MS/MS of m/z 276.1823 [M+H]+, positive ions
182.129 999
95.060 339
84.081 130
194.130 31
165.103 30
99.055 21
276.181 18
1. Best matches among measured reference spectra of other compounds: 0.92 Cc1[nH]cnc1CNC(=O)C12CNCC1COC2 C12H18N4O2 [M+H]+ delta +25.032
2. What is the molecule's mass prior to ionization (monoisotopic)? 275.1746
3. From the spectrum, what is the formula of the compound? C14H21N5O
4. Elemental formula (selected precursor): C14H22N5O+
5. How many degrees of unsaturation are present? 7
6. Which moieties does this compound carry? secondary amine, pyrazole
7. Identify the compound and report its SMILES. Cc1n[nH]cc1CNC1CCCC1Oc1cnn(C)c1
8. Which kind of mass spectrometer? Bruker timsTOF Pro 2
9. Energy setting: 20 eV
10. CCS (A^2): 169.7
